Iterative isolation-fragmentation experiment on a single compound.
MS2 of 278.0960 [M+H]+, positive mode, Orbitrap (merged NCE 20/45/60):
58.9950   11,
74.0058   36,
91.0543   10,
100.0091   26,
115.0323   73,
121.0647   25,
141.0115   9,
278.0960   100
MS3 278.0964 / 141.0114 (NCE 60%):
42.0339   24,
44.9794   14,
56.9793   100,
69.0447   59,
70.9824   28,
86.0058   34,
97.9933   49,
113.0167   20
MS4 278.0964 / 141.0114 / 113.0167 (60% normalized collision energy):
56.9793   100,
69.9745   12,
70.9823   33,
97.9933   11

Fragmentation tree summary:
C13H16N3O2S+, minus C8H11NO gives C5H5N2OS+, minus CO gives C4H5N2S+
From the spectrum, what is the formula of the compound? C13H15N3O2S
SMILES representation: c1(OC)cccc(CNC(=O)c2cnc(NC)s2)c1
